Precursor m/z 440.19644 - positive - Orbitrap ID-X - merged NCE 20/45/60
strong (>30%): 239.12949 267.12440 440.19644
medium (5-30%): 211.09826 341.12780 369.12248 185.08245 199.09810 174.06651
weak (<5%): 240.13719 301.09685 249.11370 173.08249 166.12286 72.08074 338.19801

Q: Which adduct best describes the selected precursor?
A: [M+H]+
Q: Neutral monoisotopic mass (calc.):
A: 439.1887
Q: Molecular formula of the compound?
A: C22H26ClN7O
Q: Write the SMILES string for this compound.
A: c1c(Cl)cnn1C1(c2nc3nc(N4CCCC(C(=O)N5CCCC5)C4)ccc3[nH]2)CC1
